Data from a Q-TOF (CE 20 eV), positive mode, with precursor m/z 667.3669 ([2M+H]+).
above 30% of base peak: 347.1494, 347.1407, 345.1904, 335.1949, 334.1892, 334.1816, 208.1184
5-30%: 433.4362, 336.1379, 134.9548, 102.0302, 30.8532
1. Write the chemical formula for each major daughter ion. 334.1892 C16H24N5O3+
2. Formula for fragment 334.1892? C16H24N5O3+
3. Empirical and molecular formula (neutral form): C16H23N5O3
4. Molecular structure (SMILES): CC(C)C(NC(=O)c1cc(CN(C)C)on1)c1nc(C2CC2)no1
